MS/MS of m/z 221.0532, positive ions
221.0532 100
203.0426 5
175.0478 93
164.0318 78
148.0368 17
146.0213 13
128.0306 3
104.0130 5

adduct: [M+H]+
formula: C8H7F3N2O2
fragments: 203.0426 C8H6F3N2O+; 175.0478 C7H6F3N2+; 148.0368 C6H5F3N+; 146.0213 C6H3F3N+
smiles: O=C(O)CNc1ccc(C(F)(F)F)cn1
instrument: Orbitrap ID-X
collision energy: NCE 15/20/30/60 merged
